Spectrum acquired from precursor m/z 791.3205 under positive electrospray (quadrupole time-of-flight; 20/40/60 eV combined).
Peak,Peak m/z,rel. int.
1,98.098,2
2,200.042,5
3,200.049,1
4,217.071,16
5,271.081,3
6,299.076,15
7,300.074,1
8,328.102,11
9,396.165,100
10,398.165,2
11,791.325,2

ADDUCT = [2M+H]+
FORMULA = C18H20F3N5O2
PRECURSOR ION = C36H41F6N10O4+
SMILES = O=C(NCc1nnc2ccc(C(F)(F)F)cn12)C1CC(=O)N(C2CCCC2)C1
